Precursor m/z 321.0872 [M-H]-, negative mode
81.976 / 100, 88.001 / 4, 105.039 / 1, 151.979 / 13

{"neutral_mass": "322.0963", "formula": "C13H17F3N2O2S", "fragments": "151.979 C4HF3NS-; 81.976 C3NS-", "smiles": "c1(C(F)(F)F)csc(CNC(=O)C(C)C2CCOCC2)n1", "instrument": "Bruker timsTOF Pro 2", "collision_energy": "60 eV", "ccs": "182.5"}
